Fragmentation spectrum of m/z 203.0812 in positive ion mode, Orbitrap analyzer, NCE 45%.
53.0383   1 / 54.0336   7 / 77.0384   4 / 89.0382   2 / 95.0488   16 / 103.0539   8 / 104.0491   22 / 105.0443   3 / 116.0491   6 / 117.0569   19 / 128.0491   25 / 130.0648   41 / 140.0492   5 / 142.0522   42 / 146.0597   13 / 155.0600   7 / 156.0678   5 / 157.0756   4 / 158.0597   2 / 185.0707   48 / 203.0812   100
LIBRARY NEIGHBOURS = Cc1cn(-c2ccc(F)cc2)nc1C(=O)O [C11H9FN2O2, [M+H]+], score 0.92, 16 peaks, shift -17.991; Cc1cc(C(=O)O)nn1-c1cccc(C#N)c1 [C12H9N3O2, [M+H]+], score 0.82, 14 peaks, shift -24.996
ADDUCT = [M+H]+
FORMULA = C11H10N2O2
FRAGMENTS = 185.0707 C11H9N2O+; 142.0522 C9H6N2+; 128.0491 C9H6N+
DIAGNOSTIC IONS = 77.0384 = phenyl
SMILES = Cc1cn(-c2ccccc2)nc1C(=O)O
